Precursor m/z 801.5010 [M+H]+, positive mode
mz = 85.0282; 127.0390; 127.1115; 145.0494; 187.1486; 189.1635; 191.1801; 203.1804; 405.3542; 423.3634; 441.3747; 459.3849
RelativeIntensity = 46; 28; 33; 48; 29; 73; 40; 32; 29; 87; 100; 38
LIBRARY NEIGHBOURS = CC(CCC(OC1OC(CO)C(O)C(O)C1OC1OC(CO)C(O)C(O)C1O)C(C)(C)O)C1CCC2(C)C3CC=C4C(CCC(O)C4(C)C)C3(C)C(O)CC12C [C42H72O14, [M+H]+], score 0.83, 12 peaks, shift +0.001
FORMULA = C42H72O14
FRAGMENTS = 459.3849 C30H51O3+; 441.3747 C30H49O2+; 423.3634 C30H47O+; 191.1801 C14H23+; 189.1635 C14H21+; 145.0494 C6H9O4+; 127.1115 C8H15O+; 85.0282 C4H5O2+
RDBE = 7
CLASS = Steroids and steroid derivatives / Steroidal glycosides
NP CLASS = Terpenoids / Triterpenoids
SMILES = CC(CCC(OC1OC(CO)C(O)C(O)C1O)C(C)(C)O)C1CCC2(C)C3CC=C4C(CCC(OC5OC(CO)C(O)C(O)C5O)C4(C)C)C3(C)C(O)CC12C
NAME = Mogroside IIe
MAIN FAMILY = Cucurbitaceae
INSTRUMENT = Orbitrap ID-X
COLLISION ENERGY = NCE 20
